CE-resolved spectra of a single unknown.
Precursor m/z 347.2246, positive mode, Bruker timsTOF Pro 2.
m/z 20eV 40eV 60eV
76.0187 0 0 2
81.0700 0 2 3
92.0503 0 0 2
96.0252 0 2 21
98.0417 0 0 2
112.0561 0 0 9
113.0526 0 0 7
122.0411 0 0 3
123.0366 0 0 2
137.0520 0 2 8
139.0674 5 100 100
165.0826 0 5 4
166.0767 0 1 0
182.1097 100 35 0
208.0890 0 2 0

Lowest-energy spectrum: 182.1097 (C9H13FN3+) on top. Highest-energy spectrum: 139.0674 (C7H8FN2+) on top.
1. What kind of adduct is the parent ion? [M+H]+
2. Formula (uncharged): C19H27FN4O
3. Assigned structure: O=C(NC1CCCC(C2CC2)C1)N1CCN(c2ccc(F)cn2)CC1
